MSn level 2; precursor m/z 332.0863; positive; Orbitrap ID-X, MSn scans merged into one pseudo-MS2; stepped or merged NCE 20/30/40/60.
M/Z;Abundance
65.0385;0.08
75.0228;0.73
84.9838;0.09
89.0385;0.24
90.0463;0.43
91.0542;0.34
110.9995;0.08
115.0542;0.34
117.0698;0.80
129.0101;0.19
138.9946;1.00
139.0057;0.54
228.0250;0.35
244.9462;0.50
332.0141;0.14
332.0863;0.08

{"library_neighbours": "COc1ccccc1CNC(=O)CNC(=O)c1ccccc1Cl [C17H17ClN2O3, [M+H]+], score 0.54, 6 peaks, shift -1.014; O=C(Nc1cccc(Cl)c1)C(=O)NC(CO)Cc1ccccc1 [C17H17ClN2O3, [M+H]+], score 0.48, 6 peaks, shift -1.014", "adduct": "[M+H]+", "candidate_formulas": "C16H14FN3O2S (-0.2 ppm), C11H17F3NO5P (-1.9 ppm), C18H18ClNOS (-2.2 ppm); 37 CHNOPSFCl formulas within 5 ppm", "formula": "C18H18ClNOS", "fragments": "228.0250 C10H11ClNOS+; 138.9946 C7H4ClO+; 117.0698 C9H9+; 115.0542 C9H7+; 91.0542 C7H7+; 90.0463 C7H6+; 89.0385 C7H5+; 75.0228 C6H3+", "groups": "amide, thioether, benzene ring, aryl chloride", "smiles": "O=C(c1ccccc1Cl)N1CCSC(c2ccccc2)CC1"}
